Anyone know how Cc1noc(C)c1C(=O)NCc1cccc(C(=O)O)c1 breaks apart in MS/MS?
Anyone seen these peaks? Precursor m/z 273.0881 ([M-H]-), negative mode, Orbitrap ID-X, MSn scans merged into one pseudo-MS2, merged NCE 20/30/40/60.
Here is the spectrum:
273.0872 100 C14H13N2O4-
96.0451 98 C5H6NO-
138.0433 36 C6H6N2O2-
123.0200 32 C5H3N2O2-
229.0976 25 C13H13N2O2-
41.9983 21 CNO-
69.0344 21
65.9981 14
55.0184 12
172.0761 8
82.0294 7 C4H4NO-
41.0030 7 C2HO-
94.0297 7 C5H4NO-
104.0501 6 C7H6N-
68.0140 6
132.0449 5 C8H6NO-
